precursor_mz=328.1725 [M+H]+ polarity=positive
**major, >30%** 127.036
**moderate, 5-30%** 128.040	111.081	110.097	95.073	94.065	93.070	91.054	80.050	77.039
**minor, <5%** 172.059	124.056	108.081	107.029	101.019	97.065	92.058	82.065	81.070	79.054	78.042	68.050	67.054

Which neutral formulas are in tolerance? C17H23F2NO3 (+1.9 ppm), C12H27ClFN5S (-2.3 ppm), C16H25NO6 (-9.1 ppm); 30 CHNOPSFCl formulas within 10 ppm
Provide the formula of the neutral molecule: C17H23F2NO3
Elemental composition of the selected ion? C17H24F2NO3+
What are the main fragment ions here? 127.036 C7H5F2+, 91.054 C7H7+, 77.039 C6H5+
Diagnostic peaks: 91.054 = benzyl/tropylium; 77.039 = phenyl
Output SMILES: c1ccc(F)c(CC(=O)NCC2(O)CC(OCC)C2(C)C)c1F
MS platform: Bruker timsTOF Pro 2
Energy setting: 60 eV
CCS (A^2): 172.9
